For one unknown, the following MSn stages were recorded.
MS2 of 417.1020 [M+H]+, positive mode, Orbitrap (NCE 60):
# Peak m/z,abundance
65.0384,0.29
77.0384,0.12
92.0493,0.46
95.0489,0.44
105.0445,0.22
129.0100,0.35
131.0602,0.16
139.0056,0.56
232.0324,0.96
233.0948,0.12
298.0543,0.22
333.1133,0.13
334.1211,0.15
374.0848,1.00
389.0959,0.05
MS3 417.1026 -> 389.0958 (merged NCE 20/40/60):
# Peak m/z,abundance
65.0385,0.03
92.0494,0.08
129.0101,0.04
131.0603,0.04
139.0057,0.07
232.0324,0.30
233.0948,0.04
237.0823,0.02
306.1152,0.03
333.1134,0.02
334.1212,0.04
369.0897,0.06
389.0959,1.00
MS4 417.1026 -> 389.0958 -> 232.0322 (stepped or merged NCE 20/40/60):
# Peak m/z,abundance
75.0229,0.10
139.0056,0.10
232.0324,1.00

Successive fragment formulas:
C22H15ClFN6+ -(N2)-> C22H15ClFN4+
{"formula": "C22H14ClFN6", "smiles": "n1nc(-c2cnn(-c3cccc(Cl)c3)c2-c2ccccc2F)n(-c2ccccc2)n1", "name": "5-[1-(3-chlorophenyl)-5-(2-fluorophenyl)-1H-pyrazol-4-yl]-1-phenyl-1H-tetraazole"}
